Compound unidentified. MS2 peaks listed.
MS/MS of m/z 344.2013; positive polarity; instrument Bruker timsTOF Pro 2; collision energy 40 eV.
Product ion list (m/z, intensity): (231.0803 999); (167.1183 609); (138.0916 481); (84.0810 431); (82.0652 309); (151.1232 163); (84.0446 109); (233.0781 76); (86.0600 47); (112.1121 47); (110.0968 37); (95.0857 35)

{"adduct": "[M+H]+", "formula": "C16H29N3O3S", "groups": "lactam; sulfonamide; piperidine", "smiles": "CC1CC(C)CN(S(=O)(=O)N2CCCC(N3CCCC3=O)C2)C1"}
